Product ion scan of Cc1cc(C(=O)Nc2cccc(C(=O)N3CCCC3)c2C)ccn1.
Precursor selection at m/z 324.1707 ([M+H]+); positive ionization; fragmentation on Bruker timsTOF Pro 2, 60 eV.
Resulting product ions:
strong (>30%): 92.050 [C6H6N+] 93.058 [C6H7N+] 120.045 [C7H6NO+] 225.102 [C14H13N2O+]
medium (5-30%): 182.085 [C12H10N2+] 77.039 [C6H5+] 104.051 [C7H6N+] 160.040 [C9H6NO2+] 197.108 [C13H13N2+] 206.085 [C14H10N2+] 110.061 180.083
